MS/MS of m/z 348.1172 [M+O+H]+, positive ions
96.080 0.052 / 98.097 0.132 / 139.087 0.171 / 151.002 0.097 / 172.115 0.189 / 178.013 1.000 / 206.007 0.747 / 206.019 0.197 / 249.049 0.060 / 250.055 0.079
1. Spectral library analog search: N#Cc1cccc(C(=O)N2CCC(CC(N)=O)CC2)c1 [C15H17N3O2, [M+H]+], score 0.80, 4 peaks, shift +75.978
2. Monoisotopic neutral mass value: 331.1155
3. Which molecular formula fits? C17H18FN3OS
4. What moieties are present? amide; tertiary amine; benzene ring; piperidine; thiazole; aryl fluoride
5. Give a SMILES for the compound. O=C(c1cnc(-c2ccccc2F)s1)N1CCN2CCC1CC2
6. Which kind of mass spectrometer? Bruker timsTOF Pro 2
7. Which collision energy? 40 eV
8. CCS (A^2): 186.4
